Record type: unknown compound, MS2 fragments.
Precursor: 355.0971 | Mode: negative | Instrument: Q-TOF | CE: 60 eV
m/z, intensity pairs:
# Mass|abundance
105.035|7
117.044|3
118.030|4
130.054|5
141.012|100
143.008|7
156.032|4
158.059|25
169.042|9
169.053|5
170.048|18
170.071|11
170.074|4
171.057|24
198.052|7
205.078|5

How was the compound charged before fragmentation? [M-H]-
Formula: C18H17ClN4O2
Structure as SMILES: Cc1ccc(Cl)c(OC(C)C(=O)Nc2ccc(-c3nnc[nH]3)cc2)c1
